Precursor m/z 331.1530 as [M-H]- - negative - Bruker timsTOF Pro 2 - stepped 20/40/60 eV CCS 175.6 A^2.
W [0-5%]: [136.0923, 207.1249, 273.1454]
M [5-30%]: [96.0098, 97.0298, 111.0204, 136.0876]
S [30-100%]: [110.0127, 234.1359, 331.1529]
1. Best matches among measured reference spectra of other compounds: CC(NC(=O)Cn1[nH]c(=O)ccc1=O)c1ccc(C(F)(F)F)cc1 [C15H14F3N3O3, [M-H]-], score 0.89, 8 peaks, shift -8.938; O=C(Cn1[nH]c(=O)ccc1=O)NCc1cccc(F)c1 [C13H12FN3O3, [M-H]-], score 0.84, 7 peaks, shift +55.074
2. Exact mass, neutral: 332.1597
3. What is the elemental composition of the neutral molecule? C15H20N6O3
4. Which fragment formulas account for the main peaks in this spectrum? 136.0876 C7H10N3-, 111.0204 C4H3N2O2-, 96.0098 C4H2NO2-
5. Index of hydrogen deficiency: 9
6. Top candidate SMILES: C1CCCn2c(nnc2C(C)NC(=O)Cn2[nH]c(=O)ccc2=O)C1
